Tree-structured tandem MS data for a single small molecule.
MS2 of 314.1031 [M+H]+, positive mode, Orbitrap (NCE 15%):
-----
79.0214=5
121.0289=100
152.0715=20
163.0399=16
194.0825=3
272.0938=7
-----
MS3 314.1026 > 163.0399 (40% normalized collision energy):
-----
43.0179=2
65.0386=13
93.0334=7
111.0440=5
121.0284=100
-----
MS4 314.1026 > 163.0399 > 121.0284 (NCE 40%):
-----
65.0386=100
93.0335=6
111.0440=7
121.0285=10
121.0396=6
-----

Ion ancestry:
C17H16NO5+ -(C8H9NO2)-> C9H7O3+ -(C2H2O)-> C7H5O2+
Question: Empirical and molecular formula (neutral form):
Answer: C17H15NO5
Question: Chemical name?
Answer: Parcetasal
Question: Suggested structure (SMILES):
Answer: CC(=O)Nc1ccc(OC2(C)OC(=O)c3ccccc3O2)cc1
